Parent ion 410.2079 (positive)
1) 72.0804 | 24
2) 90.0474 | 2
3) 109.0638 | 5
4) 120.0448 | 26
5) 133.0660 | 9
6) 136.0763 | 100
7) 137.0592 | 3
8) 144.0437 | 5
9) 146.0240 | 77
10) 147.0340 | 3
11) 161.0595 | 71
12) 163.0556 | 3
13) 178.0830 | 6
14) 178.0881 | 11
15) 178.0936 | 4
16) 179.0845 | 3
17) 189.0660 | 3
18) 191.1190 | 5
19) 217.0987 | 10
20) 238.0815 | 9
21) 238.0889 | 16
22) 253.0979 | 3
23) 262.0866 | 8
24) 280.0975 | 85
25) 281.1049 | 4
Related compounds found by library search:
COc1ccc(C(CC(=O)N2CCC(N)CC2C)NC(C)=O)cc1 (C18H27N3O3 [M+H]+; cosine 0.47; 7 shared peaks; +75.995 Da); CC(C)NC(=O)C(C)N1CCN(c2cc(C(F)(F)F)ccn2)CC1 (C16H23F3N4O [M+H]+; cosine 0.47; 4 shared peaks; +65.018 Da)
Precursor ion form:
[M+H]+
Neutral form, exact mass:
409.2002
Which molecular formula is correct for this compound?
C23H27N3O4
Formula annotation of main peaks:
280.0975 C17H14NO3+; 217.0987 C12H13N2O2+; 178.0881 C10H12NO2+; 161.0595 C10H9O2+; 146.0240 C8H4NO2+; 136.0763 C8H10NO+; 120.0448 C7H6NO+; 72.0804 C4H10N+
Structure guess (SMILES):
C1CCCN1C(=O)c1ccccc1NC(=O)CC(NC(C)=O)c1ccc(OC)cc1
Which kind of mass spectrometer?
Bruker timsTOF Pro 2
Which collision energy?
40 eV
CCS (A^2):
268.9
